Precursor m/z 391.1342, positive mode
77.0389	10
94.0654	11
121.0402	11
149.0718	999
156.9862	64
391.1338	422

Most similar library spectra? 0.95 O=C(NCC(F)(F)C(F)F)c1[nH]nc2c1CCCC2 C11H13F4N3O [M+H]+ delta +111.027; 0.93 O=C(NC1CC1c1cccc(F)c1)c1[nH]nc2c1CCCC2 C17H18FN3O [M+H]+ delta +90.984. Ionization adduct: [M+H]+. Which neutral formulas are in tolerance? C13H28Cl2N4O3S (+2.6 ppm), C19H20ClFN4O2 (+2.7 ppm), C11H21ClF6N4O2 (+3.1 ppm), C14H29Cl2N2O4P (+7.0 ppm), C20H23FN2OS2 (+8.6 ppm); 147 CHNOPSFCl formulas within 10 ppm. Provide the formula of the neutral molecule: C19H20ClFN4O2. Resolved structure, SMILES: O=C(c1ccc(Cl)cc1F)N1CCN(C(=O)c2[nH]nc3c2CCCC3)CC1. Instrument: Bruker timsTOF Pro 2. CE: stepped 20/40/60 eV. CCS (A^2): 191.6.
